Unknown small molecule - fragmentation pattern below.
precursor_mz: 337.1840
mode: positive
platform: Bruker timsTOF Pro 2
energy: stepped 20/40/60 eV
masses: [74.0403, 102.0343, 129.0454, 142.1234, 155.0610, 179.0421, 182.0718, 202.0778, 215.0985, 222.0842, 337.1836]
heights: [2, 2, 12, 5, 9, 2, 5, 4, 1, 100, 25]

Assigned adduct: [M+H]+. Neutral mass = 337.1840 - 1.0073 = 336.1767 Da.
Mass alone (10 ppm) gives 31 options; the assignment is C17H22F2N4O, error +1.7 ppm, RDBE 8.
How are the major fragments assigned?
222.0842 C11H10F2N3+, loss of C6H13NO
202.0778 C11H9FN3+, loss of C6H14FNO
182.0718 C11H8N3+, loss of C6H15F2NO
142.1234 C8H16NO+, loss of C9H7F2N3
The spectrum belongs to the C17H22F2N4O compound CC1(C)CN(CCNc2nc(C(F)F)nc3ccccc23)CCO1.
